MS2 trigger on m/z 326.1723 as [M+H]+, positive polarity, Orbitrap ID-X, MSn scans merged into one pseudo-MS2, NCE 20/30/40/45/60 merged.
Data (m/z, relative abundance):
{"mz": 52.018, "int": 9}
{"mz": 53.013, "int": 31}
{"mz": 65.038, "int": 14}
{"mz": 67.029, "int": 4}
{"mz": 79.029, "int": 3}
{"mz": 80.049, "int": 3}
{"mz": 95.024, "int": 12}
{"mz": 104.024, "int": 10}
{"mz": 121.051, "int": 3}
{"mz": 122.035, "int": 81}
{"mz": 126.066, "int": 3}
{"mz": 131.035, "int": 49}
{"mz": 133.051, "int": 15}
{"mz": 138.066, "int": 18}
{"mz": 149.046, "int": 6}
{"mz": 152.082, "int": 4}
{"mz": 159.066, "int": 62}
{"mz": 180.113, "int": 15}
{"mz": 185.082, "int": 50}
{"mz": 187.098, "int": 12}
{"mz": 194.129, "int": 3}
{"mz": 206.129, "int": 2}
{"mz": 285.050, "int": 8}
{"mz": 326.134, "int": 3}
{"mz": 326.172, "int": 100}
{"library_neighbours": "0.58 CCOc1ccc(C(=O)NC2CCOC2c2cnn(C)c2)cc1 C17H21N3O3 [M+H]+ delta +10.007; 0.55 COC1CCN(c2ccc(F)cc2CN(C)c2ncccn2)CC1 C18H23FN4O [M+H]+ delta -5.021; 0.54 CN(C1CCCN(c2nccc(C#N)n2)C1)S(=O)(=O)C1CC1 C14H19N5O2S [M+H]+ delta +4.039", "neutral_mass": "325.1651", "formula": "C16H19N7O", "fragments": "185.082 C10H9N4+, 159.066 C8H7N4+, 122.035 C5H4N3O+", "smiles": "n1(C)nc(C2CCN(c3nccc(C#N)n3)CC2)n(C2CC2)c1=O"}
